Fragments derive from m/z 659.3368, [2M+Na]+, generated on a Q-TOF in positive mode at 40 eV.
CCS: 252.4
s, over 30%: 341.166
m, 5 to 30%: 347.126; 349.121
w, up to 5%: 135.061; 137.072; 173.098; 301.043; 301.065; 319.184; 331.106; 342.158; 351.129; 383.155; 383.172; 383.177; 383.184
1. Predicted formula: C18H23FN2O2
2. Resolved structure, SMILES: CC1(C)C(NC(=O)NC2CCc3cc(F)ccc32)C2CCOC21
